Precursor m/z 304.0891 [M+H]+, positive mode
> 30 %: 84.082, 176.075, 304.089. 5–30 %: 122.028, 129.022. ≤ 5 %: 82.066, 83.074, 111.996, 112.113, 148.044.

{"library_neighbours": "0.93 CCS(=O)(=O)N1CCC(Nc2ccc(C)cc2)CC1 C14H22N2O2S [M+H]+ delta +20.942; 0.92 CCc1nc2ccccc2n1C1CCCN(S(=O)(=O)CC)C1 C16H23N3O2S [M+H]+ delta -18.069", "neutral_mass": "303.0808", "formula": "C12H18ClN3O2S", "fragments": "176.075 C7H14NO2S+; 122.028 C3H8NO2S+; 84.082 C5H10N+", "smiles": "c1(NC2CCN(S(=O)(=O)CC)CC2)ccc(Cl)cn1", "instrument": "Bruker timsTOF Pro 2", "collision_energy": "20/40/60 eV combined", "ccs": "162.0"}
